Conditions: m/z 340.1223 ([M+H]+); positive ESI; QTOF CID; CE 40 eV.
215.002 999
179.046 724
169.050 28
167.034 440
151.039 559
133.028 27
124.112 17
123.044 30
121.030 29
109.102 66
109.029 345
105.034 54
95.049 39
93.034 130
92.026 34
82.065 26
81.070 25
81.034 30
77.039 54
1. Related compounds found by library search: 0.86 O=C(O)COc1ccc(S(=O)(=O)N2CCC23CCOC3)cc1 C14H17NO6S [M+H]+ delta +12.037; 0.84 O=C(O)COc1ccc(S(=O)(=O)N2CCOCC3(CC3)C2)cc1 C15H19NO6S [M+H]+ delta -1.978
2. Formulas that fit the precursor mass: C11H20Cl2FN7 (+2.6 ppm), C16H21NO5S (+2.9 ppm), C7H20F3N7OS2 (+8.1 ppm), C8H20ClF2N5O5 (+8.6 ppm), C12H14F5N5O (+9.4 ppm); 63 CHNOPSFCl formulas within 10 ppm
3. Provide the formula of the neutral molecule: C16H21NO5S
4. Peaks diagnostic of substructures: 77.039 = phenyl
5. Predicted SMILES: O=C(O)COc1ccc(S(=O)(=O)N2CCC3CCCCC32)cc1
6. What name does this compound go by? rac-2-{4-[(3aR,7aR)-octahydro-1H-indole-1-sulfonyl]phenoxy}acetic acid
